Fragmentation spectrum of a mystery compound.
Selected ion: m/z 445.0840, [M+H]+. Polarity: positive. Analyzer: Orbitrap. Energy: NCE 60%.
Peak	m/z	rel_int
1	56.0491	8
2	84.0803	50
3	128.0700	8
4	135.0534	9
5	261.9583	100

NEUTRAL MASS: 444.0771
PRECURSOR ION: C15H22IN6O2+
FRAGMENTS: 261.9583 C5H5IN5+; 135.0534 C5H5N5+; 84.0803 C5H10N+
DIAGNOSTIC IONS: 84.0803 = tetrahydropyridinium (piperidine type)
FORMULA: C15H21IN6O2
RDBE: 8
GROUPS: carbamate, piperidine, pyrazole, pyrimidine
SMILES: CC(C)(C)OC(=O)N1CCCC(n2nc(I)c3c(N)ncnc32)C1
